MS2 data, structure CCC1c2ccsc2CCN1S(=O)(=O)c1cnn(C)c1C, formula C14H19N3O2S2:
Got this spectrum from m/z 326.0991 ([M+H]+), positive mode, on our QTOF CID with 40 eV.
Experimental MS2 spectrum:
95.0610 = 9 [C5H7N2+]
96.0686 = 100 [C5H8N2+]
111.0268 = 19 [C6H7S+]
111.0553 = 3
137.0418 = 2 [C8H9S+]
159.0229 = 31
161.0382 = 16 [C5H9N2O2S+]
166.0681 = 2 [C9H12NS+]
188.0492 = 100
Ion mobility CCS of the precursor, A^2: 171.1
